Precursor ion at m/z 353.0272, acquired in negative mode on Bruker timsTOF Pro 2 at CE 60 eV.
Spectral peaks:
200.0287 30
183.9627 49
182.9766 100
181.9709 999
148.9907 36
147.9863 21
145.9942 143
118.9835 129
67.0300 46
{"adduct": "[M-H]-", "precursor_ion": "C17H10ClN4OS-", "formula": "C17H11ClN4OS", "smiles": "O=C(Nc1nc2ccc(Cl)cc2s1)c1cccc(-n2cccn2)c1", "name": "N-(6-chloro-1,3-benzothiazol-2-yl)-3-(1H-pyrazol-1-yl)benzamide"}
